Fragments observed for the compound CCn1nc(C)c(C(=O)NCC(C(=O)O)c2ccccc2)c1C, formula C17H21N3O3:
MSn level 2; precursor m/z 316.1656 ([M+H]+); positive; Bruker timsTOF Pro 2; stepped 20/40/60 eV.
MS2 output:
316.1662 100 C17H22N3O3+
151.0872 25 C8H11N2O+
123.0558 21 C6H7N2O+
125.1078 20 C7H13N2+
97.0763 10 C5H9N2+
124.1001 9 C7H12N2+
128.0500 6 C9H6N+
109.0767 5 C6H9N2+
180.1138 5 C9H14N3O+
103.0547 4 C8H7+
122.0484 3 C6H6N2O+
146.0605 2 C9H8NO+
CCS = 178.1
